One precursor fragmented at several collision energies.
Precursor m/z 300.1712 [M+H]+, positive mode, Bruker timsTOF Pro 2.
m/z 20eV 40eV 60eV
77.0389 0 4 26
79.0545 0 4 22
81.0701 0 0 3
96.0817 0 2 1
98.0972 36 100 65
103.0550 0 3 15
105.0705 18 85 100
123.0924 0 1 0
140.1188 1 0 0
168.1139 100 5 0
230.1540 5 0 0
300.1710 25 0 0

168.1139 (C8H14N3O+) dominates at low energy and 105.0705 (C8H9+) at high energy.
Annotate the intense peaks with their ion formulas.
168.1139 C8H14N3O+; 105.0705 C8H9+; 103.0550 C8H7+; 98.0972 C6H12N+; 79.0545 C6H7+; 77.0389 C6H5+
State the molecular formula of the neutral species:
C17H21N3O2
Output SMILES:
Cc1cccc(CC(=O)N2CCCCCC2c2ncon2)c1
What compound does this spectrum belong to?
2-(3-methylphenyl)-1-[2-(1,2,4-oxadiazol-3-yl)azepan-1-yl]ethan-1-one
